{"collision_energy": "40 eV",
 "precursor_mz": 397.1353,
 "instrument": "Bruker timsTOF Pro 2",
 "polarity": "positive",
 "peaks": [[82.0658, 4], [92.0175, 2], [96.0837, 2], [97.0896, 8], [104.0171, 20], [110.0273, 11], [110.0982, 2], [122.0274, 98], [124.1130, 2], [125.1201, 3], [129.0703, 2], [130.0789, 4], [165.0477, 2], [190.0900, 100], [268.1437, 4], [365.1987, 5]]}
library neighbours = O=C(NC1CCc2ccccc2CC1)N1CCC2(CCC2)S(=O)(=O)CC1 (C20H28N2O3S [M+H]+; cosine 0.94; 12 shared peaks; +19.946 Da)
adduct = [M+H]+
candidate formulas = C19H25ClN2O3S (+1.5 ppm), C20H23F2O4P (-5.5 ppm), C15H20F4N4O2S (+9.4 ppm), C13H23ClFN6O3P (+9.7 ppm); 171 CHNOPSFCl formulas within 10 ppm
formula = C19H25ClN2O3S
smiles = O=C(NC1CC(c2ccccc2Cl)C1)N1CCC2(CCC2)S(=O)(=O)CC1
